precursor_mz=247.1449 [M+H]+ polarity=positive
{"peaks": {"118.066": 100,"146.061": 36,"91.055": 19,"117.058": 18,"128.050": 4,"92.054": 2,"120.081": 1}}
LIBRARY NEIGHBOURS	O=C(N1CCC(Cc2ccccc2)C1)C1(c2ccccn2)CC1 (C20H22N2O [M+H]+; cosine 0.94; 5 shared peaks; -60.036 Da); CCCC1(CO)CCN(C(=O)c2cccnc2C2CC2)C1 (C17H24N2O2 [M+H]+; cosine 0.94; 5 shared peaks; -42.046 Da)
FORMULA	C14H18N2O2
FRAGMENTS	146.061 C9H8NO+, 118.066 C8H8N+, 91.055 C7H7+
SMILES	O=C(NCC1CCOC1)C1CC1c1cccnc1
INSTRUMENT	Bruker timsTOF Pro 2
COLLISION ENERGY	40 eV
CCS	164.6
